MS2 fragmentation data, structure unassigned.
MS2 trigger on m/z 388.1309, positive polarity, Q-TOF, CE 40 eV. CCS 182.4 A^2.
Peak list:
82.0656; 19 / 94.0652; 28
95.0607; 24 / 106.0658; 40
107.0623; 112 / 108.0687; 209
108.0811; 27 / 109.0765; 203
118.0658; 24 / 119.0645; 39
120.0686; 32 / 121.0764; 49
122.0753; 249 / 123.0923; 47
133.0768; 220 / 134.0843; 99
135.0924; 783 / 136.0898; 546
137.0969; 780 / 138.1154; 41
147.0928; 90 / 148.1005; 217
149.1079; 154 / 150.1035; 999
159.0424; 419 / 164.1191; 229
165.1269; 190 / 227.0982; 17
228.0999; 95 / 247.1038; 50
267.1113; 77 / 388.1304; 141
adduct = [M+H]+
neutral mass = 387.1228
precursor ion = C17H21F3N3O2S+
fragments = 159.0424 C8H6F3+; 109.0765 C6H9N2+; 108.0687 C6H8N2+
formula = C17H20F3N3O2S
rdbe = 8
groups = sulfonamide; benzene ring; pyrazole; trifluoromethyl
name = N-methyl-N-(1-methyl-4,5,6,7-tetrahydro-1H-indazol-4-yl)-1-[2-(trifluoromethyl)phenyl]methanesulfonamide
smiles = CN(C1CCCc2c1cnn2C)S(=O)(=O)Cc1ccccc1C(F)(F)F
